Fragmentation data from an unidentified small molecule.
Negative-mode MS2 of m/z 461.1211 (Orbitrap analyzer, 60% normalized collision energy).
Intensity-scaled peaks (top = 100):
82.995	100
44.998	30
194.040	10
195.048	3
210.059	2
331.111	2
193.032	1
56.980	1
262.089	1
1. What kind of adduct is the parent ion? [M+HCOO]-
2. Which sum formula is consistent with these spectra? C21H24N2O3S2
3. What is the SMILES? O=C(NC1CC2CC1CN2S(=O)(=O)c1ccc2c(c1)CCCC2)c1cccs1
